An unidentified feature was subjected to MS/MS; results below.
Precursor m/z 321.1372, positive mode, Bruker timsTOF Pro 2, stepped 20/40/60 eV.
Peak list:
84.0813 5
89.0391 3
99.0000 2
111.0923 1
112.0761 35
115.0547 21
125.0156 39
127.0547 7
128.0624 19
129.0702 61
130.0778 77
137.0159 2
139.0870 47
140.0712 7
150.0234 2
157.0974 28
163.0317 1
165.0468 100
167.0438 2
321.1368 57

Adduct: [M+H]+
Formula: C17H21ClN2O2
Smiles: CN1CCC(C)(C(=O)NC2CC(c3cccc(Cl)c3)C2)C1=O
